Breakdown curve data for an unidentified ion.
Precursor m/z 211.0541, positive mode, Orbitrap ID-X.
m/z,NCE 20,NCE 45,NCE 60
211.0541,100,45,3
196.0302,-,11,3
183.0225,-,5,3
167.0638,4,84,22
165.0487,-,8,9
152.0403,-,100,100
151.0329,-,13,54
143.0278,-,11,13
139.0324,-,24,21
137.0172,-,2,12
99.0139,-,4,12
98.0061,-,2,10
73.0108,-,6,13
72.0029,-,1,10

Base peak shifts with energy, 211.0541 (C9H11N2O2S+) first, then 152.0403 (C7H8N2S+) at the top of the ramp.
{"adduct": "[M+H]+", "fragments": "196.0302 C8H8N2O2S+; 167.0638 C8H11N2S+; 152.0403 C7H8N2S+; 151.0329 C7H7N2S+; 139.0324 C6H7N2S+; 137.0172 C6H5N2S+", "formula": "C9H10N2O2S", "smiles": "CCc1nc2sc(C)cn2c1C(=O)O"}
